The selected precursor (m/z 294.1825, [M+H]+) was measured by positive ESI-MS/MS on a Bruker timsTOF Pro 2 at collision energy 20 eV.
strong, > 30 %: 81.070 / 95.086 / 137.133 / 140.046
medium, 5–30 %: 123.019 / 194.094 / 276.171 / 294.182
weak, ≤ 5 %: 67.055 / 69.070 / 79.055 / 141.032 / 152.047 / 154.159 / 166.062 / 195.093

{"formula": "C15H23N3O3", "fragments": "140.046 C5H6N3O2+, 137.133 C10H17+, 123.019 C5H3N2O2+, 95.086 C7H11+, 81.070 C6H9+", "smiles": "CC(C)C(NC(=O)c1ccc(=O)[nH]n1)C1(CO)CCCC1"}
